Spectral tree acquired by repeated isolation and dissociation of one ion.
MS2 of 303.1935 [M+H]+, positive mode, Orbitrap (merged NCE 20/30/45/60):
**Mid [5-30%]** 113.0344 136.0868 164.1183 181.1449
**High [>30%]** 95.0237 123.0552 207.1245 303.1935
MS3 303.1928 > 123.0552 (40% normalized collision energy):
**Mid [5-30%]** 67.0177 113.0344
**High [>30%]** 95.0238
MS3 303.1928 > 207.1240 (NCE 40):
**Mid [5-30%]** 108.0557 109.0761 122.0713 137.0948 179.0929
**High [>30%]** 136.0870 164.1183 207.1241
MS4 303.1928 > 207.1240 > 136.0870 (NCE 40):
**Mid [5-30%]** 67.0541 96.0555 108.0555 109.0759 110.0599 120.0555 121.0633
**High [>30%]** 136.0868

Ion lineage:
C15H23N6O+ -(C9H16N4)-> C6H7N2O+
C15H23N6O+ -(C5H8N2)-> C10H15N4O+ -(C3H5NO)-> C7H10N3+
- Based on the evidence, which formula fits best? C15H22N6O
- What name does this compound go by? 1-(1-ETHYL-1H-PYRAZOLE-5-CARBONYL)-4-(4-ETHYL-4H-1,2,4-TRIAZOL-3-YL)PIPERIDINE
- Deduced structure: CCn1cnnc1C1CCN(C(=O)c2ccnn2CC)CC1
